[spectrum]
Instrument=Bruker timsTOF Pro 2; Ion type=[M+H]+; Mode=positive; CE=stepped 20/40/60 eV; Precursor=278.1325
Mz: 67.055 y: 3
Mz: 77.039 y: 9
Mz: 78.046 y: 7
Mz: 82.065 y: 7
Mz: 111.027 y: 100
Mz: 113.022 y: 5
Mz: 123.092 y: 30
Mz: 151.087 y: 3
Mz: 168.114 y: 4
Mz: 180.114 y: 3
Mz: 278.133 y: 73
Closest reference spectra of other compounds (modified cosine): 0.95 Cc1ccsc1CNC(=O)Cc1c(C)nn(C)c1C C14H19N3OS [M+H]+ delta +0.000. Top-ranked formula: C14H19N3OS. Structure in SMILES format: Cc1ccc(CNC(=O)Cc2c(C)nn(C)c2C)s1.
